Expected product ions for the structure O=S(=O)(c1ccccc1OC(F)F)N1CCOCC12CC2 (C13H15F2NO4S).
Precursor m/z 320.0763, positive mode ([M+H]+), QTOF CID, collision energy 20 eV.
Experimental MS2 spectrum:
# mass/charge	rel. int.	assignment
68.050	55	C4H6N+
70.066	53	C4H8N+
96.081	320	C6H10N+
100.076	60	C5H10NO+
112.076	357	C6H10NO+
113.084	234	C6H11NO+
128.072	175
145.053	21
183.011	63	C8H7O3S+
190.997	30	C7H5F2O2S+
206.994	162	C7H5F2O3S+
230.029	138
251.017	25	C12H8FO3S+
256.042	60
320.077	1000	C13H16F2NO4S+
CCS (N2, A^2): 157.2
